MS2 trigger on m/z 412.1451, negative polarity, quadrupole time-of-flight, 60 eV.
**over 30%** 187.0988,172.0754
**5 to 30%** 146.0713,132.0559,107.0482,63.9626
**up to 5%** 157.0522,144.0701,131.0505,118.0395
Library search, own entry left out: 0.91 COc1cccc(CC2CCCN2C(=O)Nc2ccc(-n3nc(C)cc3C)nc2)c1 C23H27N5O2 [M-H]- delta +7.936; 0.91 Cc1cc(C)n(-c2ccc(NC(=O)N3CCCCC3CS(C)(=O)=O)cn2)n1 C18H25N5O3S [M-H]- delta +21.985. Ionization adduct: [M-H]-. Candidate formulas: C12H25ClFN9O2S (-0.2 ppm), C20H23N5O3S (+0.5 ppm), C16H25F2NO9 (+6.4 ppm), C17H33ClNO4PS (-7.9 ppm); 142 CHNOPSFCl formulas within 10 ppm. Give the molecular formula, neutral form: C20H23N5O3S. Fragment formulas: 187.0988 C10H11N4-; 146.0713 C8H8N3-; 132.0559 C7H6N3-; 63.9626 O2S-. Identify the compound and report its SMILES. Cc1cc(C)n(-c2ccc(NC(=O)NCCS(=O)(=O)Cc3ccccc3)cn2)n1.
